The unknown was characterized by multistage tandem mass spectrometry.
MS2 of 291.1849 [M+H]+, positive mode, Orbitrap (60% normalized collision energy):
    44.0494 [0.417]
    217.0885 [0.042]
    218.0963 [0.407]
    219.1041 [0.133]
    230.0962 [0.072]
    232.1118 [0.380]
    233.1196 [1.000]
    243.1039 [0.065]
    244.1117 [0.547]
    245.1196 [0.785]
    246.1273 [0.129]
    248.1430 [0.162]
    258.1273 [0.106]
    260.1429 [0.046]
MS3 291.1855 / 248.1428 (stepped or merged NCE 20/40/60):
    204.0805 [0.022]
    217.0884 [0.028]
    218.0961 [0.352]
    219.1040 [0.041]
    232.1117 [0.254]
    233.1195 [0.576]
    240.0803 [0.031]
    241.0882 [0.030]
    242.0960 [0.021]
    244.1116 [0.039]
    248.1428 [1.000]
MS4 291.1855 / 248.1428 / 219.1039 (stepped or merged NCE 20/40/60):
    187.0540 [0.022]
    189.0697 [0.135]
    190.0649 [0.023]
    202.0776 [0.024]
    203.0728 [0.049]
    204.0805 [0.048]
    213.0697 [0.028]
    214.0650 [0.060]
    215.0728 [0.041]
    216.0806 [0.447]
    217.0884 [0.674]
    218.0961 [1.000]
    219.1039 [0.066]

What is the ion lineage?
C20H23N2+, minus C2H5N gives C18H18N+, minus C2H5 gives C16H13N+
- Which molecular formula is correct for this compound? C20H22N2
- Class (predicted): Organoheterocyclic compounds > Benzocycloheptapyridines
- Best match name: Azatadine
- Which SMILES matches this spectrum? CN1CCC(=C2c3ccccc3CCc3cccnc32)CC1
